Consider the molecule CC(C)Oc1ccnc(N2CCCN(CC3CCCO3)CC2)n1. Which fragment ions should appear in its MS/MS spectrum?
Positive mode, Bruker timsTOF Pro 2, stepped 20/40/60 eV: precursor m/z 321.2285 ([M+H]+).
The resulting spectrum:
Intense (> 30 %) | 124.0510 [C5H6N3O+],142.1231 [C8H16NO+],152.0823 [C7H10N3O+],321.2289 [C17H29N4O2+]
Moderate (5–30 %) | 82.0286 [C4H4NO+],95.0242 [C4H3N2O+],98.0968 [C6H12N+],140.0821,140.1075 [C8H14NO+],178.0981 [C9H12N3O+],180.1135 [C9H14N3O+],194.1290 [C10H16N3O+],279.1819 [C14H23N4O2+]
Faint (≤ 5 %) | 72.0807 [C4H10N+],85.0648 [C5H9O+],94.0655 [C6H8N+],128.1072 [C7H14NO+],138.0670 [C6H8N3O+],150.0668 [C7H8N3O+],182.1292 [C9H16N3O+]
